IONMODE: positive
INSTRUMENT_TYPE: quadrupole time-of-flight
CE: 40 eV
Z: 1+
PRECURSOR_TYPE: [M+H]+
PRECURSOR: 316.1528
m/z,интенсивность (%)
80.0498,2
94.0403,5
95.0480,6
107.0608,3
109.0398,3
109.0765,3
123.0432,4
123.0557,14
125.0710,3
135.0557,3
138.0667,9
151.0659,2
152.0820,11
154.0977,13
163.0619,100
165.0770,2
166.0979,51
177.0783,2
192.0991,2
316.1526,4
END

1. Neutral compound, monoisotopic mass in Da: 315.1444
2. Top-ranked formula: C14H17N7O2
3. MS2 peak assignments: 166.0979 C8H12N3O+, 163.0619 C7H7N4O+, 154.0977 C7H12N3O+, 152.0820 C7H10N3O+, 138.0667 C6H8N3O+, 135.0557 C7H7N2O+, 123.0557 C6H7N2O+, 107.0608 C6H7N2+
4. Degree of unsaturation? 10
5. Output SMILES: COc1nc(C)cc(N(C)Cc2nnc3c(=O)n(C)ccn23)n1
